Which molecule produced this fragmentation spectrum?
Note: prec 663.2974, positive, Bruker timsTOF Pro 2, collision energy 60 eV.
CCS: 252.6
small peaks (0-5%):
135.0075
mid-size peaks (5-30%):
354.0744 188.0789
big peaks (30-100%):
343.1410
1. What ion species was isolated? [2M+Na]+
2. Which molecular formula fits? C17H21FN2O3
3. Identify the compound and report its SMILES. CCOc1ccc2cc(C(=O)N3CCCC(F)(CO)C3)[nH]c2c1
